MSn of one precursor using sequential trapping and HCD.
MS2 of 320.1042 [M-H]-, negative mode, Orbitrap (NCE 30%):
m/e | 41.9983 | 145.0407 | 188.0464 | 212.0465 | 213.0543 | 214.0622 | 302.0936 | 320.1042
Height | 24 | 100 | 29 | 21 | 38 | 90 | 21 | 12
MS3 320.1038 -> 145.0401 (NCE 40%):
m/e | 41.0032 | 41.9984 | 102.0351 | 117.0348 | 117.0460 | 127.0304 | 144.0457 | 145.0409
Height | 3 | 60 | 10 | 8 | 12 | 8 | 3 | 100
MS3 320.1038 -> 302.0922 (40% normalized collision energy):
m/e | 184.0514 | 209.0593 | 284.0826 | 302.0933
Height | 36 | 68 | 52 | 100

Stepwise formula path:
C18H14N3O3- -(C10H9NO2)-> C8H5N2O-
C18H14N3O3- -(H2O)-> C18H12N3O2-
Which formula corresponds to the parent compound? C18H15N3O3. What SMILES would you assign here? O=C(NC1COc2ccccc2C1)c1n[nH]c(=O)c2ccccc12.
